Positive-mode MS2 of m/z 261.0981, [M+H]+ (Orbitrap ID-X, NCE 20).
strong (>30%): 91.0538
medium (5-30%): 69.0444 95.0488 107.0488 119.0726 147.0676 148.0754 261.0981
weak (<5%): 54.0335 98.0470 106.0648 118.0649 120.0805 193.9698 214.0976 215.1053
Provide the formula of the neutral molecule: C12H12N4O3. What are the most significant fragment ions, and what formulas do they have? 148.0754 C9H10NO+, 91.0538 C7H7+, 69.0444 C3H5N2+. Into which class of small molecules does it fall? Organic 1,3-dipolar compounds > Allyl-type 1,3-dipolar organic compounds > Organic nitro compounds. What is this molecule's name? Benznidazole. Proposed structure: O=C(Cn1ccnc1[N+](=O)[O-])NCc1ccccc1.
